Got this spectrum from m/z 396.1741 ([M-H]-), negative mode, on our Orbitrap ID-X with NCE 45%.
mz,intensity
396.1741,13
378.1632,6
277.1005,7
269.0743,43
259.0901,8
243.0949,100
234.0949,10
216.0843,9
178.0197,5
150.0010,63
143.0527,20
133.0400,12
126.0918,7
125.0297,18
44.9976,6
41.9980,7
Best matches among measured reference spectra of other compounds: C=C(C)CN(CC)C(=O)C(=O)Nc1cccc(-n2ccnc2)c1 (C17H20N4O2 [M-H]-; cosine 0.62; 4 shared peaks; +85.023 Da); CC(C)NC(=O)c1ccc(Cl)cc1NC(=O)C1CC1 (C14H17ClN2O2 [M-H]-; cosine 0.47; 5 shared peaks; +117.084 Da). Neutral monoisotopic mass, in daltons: 397.1824. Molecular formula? C22H27N3O2S. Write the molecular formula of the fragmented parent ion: C22H26N3O2S-. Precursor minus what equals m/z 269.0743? C7H13NO. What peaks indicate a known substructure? 41.9980 = cyanate. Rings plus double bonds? 11. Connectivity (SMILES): NC(=O)c1c(NC(=O)C2CCCCC2)sc2c1CCN(Cc1ccccc1)C2.
